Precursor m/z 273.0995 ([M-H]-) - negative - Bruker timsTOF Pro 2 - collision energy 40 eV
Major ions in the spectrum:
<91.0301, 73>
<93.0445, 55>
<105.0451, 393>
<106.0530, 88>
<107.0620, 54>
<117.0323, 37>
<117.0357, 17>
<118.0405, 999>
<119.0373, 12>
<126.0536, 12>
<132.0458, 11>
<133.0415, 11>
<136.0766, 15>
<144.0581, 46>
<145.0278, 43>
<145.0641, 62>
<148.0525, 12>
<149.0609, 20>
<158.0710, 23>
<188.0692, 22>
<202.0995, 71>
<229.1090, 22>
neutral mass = 274.1066
precursor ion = C13H13N4O3-
fragments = 202.0995 C11H12N3O-; 118.0405 C6H4N3-
formula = C13H14N4O3
rdbe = 9
groups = carboxylic acid; amide; piperidine; imidazole
smiles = c1ccc2ncc(C(=O)N3CCCCC3C(=O)O)n2n1
name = 1-{imidazo[1,2-b]pyridazine-3-carbonyl}piperidine-2-carboxylic acid
